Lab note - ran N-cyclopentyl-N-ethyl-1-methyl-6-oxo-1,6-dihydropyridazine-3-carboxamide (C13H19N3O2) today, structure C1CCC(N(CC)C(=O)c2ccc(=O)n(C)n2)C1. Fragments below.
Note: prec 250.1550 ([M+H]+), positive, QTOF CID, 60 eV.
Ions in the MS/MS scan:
big peaks, above 30% of base peak	80.0139 [C4H2NO+]; 94.0053; 95.0138; 109.0284; 109.0401 [C5H5N2O+]; 137.0351 [C6H5N2O2+]
mid-size peaks, 5-30%	81.0453 [C4H5N2+]; 82.0300 [C4H4NO+]; 83.0252; 94.0298 [C5H4NO+]
small peaks, below 5%	77.0394 [C6H5+]; 91.0539; 107.0610; 108.0440 [C6H6NO+]; 115.0540; 136.0519 [C6H6N3O+]
